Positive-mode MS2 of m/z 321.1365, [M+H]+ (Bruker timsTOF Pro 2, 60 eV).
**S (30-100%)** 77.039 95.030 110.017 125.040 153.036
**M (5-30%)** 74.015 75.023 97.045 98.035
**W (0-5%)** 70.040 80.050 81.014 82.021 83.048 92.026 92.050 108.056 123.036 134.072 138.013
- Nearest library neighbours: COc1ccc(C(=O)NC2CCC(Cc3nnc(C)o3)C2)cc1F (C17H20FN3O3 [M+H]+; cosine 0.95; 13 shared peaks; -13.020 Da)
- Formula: C15H17FN4O3
- Indicative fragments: 77.039 = phenyl
- Can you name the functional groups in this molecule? amide; methoxy; benzene ring; aryl fluoride
- Structure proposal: O=C(NCC1CCC(c2ncn[nH]2)O1)c1ccc(OC)c(F)c1
- Molecule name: 3-fluoro-4-methoxy-N-{[(2R,5S)-5-(1H-1,2,4-triazol-5-yl)oxolan-2-yl]methyl}benzamide
